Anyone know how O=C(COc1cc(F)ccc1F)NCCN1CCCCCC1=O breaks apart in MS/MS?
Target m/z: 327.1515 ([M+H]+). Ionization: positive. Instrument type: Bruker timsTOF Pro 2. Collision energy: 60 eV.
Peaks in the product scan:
mass I Annotation
69.0705 9 C5H9+
84.0812 2 C5H10N+
85.0525 31 C4H7NO+
95.0859 3 C7H11+
96.0818 6 C6H10N+
97.0654 3 C6H9O+
98.0610 13 C5H8NO+
112.1128 15 C7H14N+
139.1239 12 C8H15N2+
140.1081 100 C8H14NO+
143.0312 3 C7H5F2O+
